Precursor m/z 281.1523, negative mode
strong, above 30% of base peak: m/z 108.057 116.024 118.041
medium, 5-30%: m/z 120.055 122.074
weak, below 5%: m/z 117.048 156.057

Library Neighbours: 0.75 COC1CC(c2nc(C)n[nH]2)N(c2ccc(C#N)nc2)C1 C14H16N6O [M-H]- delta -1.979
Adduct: [M-H]-
Formula: C15H18N6
Smiles: CC(C)c1nnc2n1CC(Nc1ncccc1C#N)CC2
Instrument: Bruker timsTOF Pro 2
Collision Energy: 60 eV
Ccs: 173.5
